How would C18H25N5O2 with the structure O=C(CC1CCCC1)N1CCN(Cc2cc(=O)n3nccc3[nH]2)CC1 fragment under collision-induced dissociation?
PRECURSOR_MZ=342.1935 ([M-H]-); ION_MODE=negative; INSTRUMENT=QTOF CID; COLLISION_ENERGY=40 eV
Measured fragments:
Intense	147.044,232.121 [C11H14N5O-],342.195 [C18H24N5O2-]
Moderate	148.052 [C7H6N3O-],204.113 [C11H14N3O-]
Faint	118.030,126.092 [C7H12NO-],203.094 [C10H11N4O-]
CCS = 194.5
